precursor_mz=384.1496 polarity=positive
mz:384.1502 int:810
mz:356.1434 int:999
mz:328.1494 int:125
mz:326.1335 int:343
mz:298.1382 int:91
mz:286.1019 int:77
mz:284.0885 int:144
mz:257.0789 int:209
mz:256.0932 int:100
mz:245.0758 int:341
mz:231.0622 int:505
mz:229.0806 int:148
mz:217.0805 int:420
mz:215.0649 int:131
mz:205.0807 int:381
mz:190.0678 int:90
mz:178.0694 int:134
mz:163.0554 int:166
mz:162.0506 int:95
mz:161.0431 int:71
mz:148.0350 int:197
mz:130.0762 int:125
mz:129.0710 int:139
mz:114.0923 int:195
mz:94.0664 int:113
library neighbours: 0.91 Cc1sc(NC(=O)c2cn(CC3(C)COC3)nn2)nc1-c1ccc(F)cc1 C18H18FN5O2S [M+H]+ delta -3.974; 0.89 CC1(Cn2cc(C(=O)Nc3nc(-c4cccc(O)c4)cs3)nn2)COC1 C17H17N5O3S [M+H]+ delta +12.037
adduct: [M+H]+
formula: C19H21N5O2S
fragments: 215.0649 C12H11N2S+, 205.0807 C11H13N2S+, 190.0678 C11H12NS+
groups: amide; benzene ring; thiazole
smiles: Cc1ccc(-c2csc(NC(=O)c3cn(CC4(C)COC4)nn3)n2)c(C)c1
name: N-[4-(2,4-dimethylphenyl)-1,3-thiazol-2-yl]-1-[(3-methyloxetan-3-yl)methyl]-1H-1,2,3-triazole-4-carboxamide
instrument: Bruker timsTOF Pro 2
collision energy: stepped 20/40/60 eV
ccs: 202.5
